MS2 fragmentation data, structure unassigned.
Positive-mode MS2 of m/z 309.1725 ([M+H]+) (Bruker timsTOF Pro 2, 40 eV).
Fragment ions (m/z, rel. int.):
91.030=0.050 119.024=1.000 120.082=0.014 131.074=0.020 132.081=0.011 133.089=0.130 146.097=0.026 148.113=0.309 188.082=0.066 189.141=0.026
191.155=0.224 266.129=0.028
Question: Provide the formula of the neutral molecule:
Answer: C18H20N4O
Question: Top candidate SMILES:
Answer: Cc1cccc(N2CCN(C(=O)c3c[nH]c(C#N)c3)CC2)c1C
Question: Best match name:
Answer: 4-[4-(2,3-dimethylphenyl)piperazine-1-carbonyl]-1H-pyrrole-2-carbonitrile
